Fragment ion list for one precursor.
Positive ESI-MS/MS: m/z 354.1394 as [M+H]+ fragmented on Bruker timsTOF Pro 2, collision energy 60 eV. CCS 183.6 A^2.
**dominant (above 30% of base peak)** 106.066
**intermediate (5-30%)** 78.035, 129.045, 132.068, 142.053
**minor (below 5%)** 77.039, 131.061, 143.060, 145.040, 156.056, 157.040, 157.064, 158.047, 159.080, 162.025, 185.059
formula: C18H19N5OS
name: 3-[4-(methylsulfanyl)-1-phenyl-1H-pyrazol-5-yl]-1-[1-(pyridin-2-yl)ethyl]urea
smiles: CSc1cnn(-c2ccccc2)c1NC(=O)NC(C)c1ccccn1
